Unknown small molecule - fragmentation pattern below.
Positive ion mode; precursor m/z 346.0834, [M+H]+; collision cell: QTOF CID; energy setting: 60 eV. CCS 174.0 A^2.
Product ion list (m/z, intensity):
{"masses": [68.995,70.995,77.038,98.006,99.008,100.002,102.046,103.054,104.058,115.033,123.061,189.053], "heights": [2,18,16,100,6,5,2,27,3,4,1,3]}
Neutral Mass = 345.0759
Precursor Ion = C14H15F3N3O2S+
Fragments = 103.054 C8H7+, 98.006 C4H4NS+, 77.038 C6H5+
Diagnostic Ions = 77.038 = phenyl
Formula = C14H14F3N3O2S
Rdbe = 8
Groups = urea; benzene ring; thiazole; trifluoromethyl
Smiles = CC(NC(=O)NCc1cscn1)c1ccc(OC(F)(F)F)cc1
